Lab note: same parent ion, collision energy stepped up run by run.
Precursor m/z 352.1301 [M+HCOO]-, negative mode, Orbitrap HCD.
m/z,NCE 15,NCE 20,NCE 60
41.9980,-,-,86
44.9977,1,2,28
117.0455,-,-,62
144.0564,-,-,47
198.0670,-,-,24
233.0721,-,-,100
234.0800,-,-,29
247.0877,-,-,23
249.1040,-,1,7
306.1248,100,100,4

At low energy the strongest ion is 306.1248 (C18H16N3O2-), but at high energy 233.0721 (C15H9N2O-) outgrows it.
Annotated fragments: 306.1248 C18H16N3O2-; 247.0877 C16H11N2O-; 234.0800 C15H10N2O-; 233.0721 C15H9N2O-; 198.0670 C11H8N3O-; 144.0564 C8H6N3-; 117.0455 C7H5N2-; 41.9980 CNO-
Formula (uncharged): C18H17N3O2
Suggested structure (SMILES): COc1ccc(C2Nc3ccccc3NC3=C2C(=O)NC3)cc1
